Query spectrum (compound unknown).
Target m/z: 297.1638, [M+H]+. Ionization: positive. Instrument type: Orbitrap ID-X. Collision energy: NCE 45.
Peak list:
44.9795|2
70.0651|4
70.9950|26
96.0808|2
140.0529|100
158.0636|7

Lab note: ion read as [M+H]+, so M = 297.1638 - 1.0073 = 296.1565 Da.
Exam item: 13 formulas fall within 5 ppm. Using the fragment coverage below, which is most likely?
C8H24N8S2 0.0 ppm, 24%
C13H18F2N6 +1.4 ppm, 4%
C12H25FN2O3S -1.6 ppm, 29%
C15H24N2O2S +2.3 ppm, 100%
C13H29O3PS -3.3 ppm, 20%
Most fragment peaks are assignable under C15H24N2O2S, so it is kept (+2.3 ppm, RDBE 5).
Candidate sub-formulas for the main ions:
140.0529 C7H10NS+, loss of C8H15NO2
70.0651 C4H8N+, loss of C11H17NO2S
Annotated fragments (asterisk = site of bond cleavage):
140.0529 *Cc1csc(C(C)C)n1
In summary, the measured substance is CC(C)c1nc(CN2CCCC(CCC(=O)O)C2)cs1, of composition C15H24N2O2S.
